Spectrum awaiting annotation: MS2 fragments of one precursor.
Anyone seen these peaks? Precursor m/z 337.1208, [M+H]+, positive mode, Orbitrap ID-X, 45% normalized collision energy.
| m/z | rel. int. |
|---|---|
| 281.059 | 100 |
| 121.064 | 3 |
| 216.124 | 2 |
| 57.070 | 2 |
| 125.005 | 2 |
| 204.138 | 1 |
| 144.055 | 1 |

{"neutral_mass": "336.1142", "fragments": "281.059 C15H10ClN4+", "formula": "C19H17ClN4", "groups": "benzene ring; imidazole; aryl chloride", "smiles": "CC(C)Cn1c(-c2cccc(Cl)c2)nc2nc3ccccc3nc21"}
